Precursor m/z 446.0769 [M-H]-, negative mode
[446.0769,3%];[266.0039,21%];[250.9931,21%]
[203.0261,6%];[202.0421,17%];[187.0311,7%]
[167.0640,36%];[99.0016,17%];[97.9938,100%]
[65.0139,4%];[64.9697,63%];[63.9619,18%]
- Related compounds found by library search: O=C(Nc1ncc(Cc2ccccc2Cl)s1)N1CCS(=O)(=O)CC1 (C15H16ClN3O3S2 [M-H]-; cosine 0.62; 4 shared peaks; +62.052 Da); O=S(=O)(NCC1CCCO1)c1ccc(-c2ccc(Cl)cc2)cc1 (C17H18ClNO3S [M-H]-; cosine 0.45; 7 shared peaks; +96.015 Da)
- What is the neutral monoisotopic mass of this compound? 447.0842
- Proposed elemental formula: C21H22ClN3O2S2
- Predicted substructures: sulfonamide, benzene ring, piperidine, thiazole, aryl chloride
- Annotation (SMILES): O=S(=O)(NCC1CCCN(c2nccs2)C1)c1cccc(-c2ccc(Cl)cc2)c1
- MS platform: Orbitrap ID-X
- Collision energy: 60% (normalized)
